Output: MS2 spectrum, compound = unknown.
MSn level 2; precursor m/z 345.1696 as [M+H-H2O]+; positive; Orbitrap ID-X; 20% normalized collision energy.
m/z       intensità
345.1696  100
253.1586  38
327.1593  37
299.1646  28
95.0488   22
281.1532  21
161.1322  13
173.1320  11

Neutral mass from [M+H-H2O]+: 345.1696 + 17.0033 = 362.1729 Da.
Even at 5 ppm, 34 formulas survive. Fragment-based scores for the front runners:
C20H26O6 -0.1 ppm, 100%
C13H26N6O4S -2.0 ppm, 100%
C15H27ClN4O4 +2.2 ppm, 100%
Equal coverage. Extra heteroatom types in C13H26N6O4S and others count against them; C20H26O6 stands (-0.1 ppm, RDBE 8).
Major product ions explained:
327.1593 C20H23O4+, loss of water (H2O)
299.1646 C19H23O3+, loss of formic acid (or H2O + CO) (CH2O2)
281.1532 C19H21O2+, loss of CH4O3
253.1586 C18H21O+, loss of C2H4O4
95.0488 C6H7O+, loss of C14H18O4
Which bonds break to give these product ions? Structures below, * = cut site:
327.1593 *C1OCC23C(*)CC(C)C4(CC(c5ccoc5)OC4=O)C2CCCC13
95.0488 *CC(*)c1ccoc1
Based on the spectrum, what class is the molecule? Prenol lipids / Terpene lactones
Structure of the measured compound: Teukotschyn, C20H26O6, CC1CC(O)C23COC(O)C2CCCC3C12CC(c1ccoc1)OC2=O.
